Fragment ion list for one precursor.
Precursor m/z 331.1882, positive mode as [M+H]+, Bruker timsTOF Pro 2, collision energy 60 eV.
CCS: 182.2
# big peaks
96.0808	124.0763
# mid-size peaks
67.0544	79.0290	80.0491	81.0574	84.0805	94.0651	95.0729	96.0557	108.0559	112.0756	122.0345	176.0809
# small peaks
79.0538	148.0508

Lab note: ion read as [M+H]+, so M = 331.1882 - 1.0073 = 330.1809 Da.
36 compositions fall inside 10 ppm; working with C16H22N6O2 (+1.5 ppm; RDBE 9).
Working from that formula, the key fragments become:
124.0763 C7H10NO+, loss of C9H13N5O
108.0559 C5H6N3+, loss of C11H17N3O2
96.0808 C6H10N+, loss of C10H13N5O2
96.0557 C4H6N3+, loss of C12H17N3O2
95.0729 C6H9N+, loss of C10H14N5O2
94.0651 C6H8N+, loss of C10H15N5O2
81.0574 C5H7N+, loss of C11H16N5O2
These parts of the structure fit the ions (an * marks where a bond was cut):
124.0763 *CN1CCC(C(*)=O)CC1
96.0808 *CN1CCC(*)CC1
96.0557 *Nc1ncccn1
95.0729 *CN1CCC(*)CC1
The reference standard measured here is 1-[(5-propyl-1,2,4-oxadiazol-3-yl)methyl]-N-(pyrimidin-2-yl)piperidine-4-carboxamide, C16H22N6O2, c1cnc(NC(=O)C2CCN(Cc3noc(CCC)n3)CC2)nc1.
